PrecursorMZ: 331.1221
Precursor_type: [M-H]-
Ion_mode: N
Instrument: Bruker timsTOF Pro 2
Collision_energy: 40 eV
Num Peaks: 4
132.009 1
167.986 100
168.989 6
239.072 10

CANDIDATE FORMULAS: C18H21ClN2O2 (+0.7 ppm), C8H22ClFN8OS (-4.8 ppm), C14H27Cl2FO3 (-8.3 ppm), C14H25N2O3PS (-9.0 ppm); 65 CHNOPSFCl formulas within 10 ppm
FORMULA: C18H21ClN2O2
GROUPS: amide; benzene ring; pyridine; aryl chloride
NAME: N-{3-chloro-4-[(pyridin-3-yl)methoxy]phenyl}-3,3-dimethylbutanamide
SMILES: CC(C)(C)CC(=O)Nc1ccc(OCc2cccnc2)c(Cl)c1
